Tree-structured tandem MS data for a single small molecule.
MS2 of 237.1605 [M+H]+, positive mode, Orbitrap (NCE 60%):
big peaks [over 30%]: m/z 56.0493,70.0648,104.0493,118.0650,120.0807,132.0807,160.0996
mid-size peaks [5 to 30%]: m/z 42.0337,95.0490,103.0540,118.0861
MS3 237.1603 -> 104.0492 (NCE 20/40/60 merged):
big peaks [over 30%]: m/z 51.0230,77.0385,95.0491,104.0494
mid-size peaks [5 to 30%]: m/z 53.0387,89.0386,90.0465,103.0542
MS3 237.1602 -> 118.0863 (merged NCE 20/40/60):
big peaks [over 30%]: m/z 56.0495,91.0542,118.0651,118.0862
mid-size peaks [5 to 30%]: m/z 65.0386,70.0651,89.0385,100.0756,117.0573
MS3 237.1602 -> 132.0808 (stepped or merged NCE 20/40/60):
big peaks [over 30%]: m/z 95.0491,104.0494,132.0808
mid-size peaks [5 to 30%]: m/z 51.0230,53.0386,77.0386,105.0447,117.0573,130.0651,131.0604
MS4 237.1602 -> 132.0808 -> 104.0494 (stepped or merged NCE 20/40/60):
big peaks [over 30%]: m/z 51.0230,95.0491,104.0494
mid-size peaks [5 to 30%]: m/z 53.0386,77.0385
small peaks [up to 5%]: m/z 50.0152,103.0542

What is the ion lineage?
C13H21N2O2+ -(C6H15NO2)-> C7H6N+
C13H21N2O2+ -(C8H9N)-> C5H12NO2+
C13H21N2O2+ -(C4H11NO2)-> C9H10N+ -(C2H4)-> C7H6N+
{"formula": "C13H20N2O2", "class": "Organoheterocyclic compounds > Diazinanes > Piperazines", "smiles": "OCC(O)CN1CCN(c2ccccc2)CC1"}
